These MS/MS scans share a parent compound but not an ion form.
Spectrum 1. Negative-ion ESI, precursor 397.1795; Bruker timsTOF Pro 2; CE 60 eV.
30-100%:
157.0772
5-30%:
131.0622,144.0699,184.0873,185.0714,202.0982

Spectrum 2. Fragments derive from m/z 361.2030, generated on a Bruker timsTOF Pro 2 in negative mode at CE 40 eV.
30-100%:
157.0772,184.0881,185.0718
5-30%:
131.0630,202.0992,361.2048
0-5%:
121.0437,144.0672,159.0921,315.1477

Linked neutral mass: 362.2101 from 397.1795 as [M+Cl]-; 362.2103 from 361.2030 as [M-H]-
Which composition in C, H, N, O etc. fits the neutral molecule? C22H26N4O. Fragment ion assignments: from the [M-H]- precursor, 202.0992 C11H12N3O-, 185.0718 C11H9N2O-, 184.0881 C11H10N3-, 157.0772 C10H9N2-, 131.0630 C8H7N2-. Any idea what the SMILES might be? Cc1cccc2[nH]c(CCC(=O)NCC3CCN(C)c4ccccc43)nc12. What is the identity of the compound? N-[(1-methyl-1,2,3,4-tetrahydroquinolin-4-yl)methyl]-3-(4-methyl-1H-1,3-benzodiazol-2-yl)propanamide.
